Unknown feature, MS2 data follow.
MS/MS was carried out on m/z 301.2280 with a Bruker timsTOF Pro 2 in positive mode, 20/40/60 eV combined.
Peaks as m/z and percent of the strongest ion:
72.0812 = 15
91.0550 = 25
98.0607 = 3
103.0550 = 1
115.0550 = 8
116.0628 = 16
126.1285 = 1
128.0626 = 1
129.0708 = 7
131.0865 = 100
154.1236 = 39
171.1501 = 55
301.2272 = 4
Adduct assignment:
[M+H]+
Deduce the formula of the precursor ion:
C19H29N2O+
Ion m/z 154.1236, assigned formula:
C9H16NO+
Which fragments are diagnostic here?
91.0550 = benzyl/tropylium
Formula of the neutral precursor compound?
C19H28N2O
Anyone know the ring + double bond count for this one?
7
Proposed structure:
Cc1cccc2c1C(NCC(C)(C)C(=O)N1CCCC1)CC2
Q: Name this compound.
2,2-dimethyl-3-[(7-methyl-2,3-dihydro-1H-inden-1-yl)amino]-1-(pyrrolidin-1-yl)propan-1-one
